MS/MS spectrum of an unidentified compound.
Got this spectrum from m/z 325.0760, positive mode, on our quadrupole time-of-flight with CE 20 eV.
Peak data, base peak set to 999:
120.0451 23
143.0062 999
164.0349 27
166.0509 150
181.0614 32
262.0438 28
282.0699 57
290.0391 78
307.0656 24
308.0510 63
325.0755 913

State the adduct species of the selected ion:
[M+H]+
Can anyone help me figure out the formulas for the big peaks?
290.0391 C15H10ClFNO2+, 166.0509 C8H8NO3+, 143.0062 C7H5ClF+
Molecular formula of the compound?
C15H14ClFN2O3
Can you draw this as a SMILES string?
c1(C2CCCO2)ocnc1C(=O)NCc1ccc(F)c(Cl)c1
Identified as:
N-[(3-chloro-4-fluorophenyl)methyl]-5-(oxolan-2-yl)-1,3-oxazole-4-carboxamide
